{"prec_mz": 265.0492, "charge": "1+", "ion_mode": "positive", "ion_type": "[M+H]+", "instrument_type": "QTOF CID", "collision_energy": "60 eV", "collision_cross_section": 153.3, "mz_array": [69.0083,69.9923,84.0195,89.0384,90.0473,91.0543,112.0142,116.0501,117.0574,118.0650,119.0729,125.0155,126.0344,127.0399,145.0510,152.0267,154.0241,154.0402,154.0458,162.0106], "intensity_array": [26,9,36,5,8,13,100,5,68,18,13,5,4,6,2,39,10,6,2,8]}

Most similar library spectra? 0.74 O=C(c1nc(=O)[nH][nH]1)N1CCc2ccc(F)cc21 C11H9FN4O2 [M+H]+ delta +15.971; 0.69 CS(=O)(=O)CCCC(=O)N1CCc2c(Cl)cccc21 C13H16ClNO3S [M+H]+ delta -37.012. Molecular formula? C11H9ClN4O2. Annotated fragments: 152.0267 C8H7ClN+; 119.0729 C8H9N+; 118.0650 C8H8N+; 117.0574 C8H7N+; 112.0142 C3H2N3O2+; 91.0543 C7H7+; 84.0195 C2H2N3O+; 69.0083 C2HN2O+. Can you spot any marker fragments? 125.0155 = chlorobenzyl, 91.0543 = benzyl/tropylium. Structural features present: amide; benzene ring; aryl chloride. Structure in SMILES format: n1c(C(=O)N2CCc3c(Cl)cccc32)[nH][nH]c1=O. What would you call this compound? 5-(4-chloro-2,3-dihydro-1H-indole-1-carbonyl)-2,3-dihydro-1H-1,2,4-triazol-3-one.
